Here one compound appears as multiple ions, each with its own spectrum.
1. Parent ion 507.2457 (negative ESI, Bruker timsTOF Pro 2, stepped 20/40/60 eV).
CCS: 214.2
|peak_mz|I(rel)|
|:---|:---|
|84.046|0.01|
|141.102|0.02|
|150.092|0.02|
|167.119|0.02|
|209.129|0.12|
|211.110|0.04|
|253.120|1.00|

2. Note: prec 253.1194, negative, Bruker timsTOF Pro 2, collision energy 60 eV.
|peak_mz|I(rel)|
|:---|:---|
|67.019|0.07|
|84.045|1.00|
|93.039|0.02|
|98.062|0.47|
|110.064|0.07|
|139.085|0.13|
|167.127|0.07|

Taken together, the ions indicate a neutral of 254.1265 from 507.2457 as [2M-H]-; 254.1267 from 253.1194 as [M-H]-.
Which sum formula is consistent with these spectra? C12H18N2O4. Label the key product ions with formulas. from the [2M-H]- precursor, 253.120 C12H17N2O4-, 211.110 C10H15N2O3-, 209.129 C11H17N2O2-. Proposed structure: CC(=O)NC1CCCN(C(=O)C2CC2C(=O)O)C1.
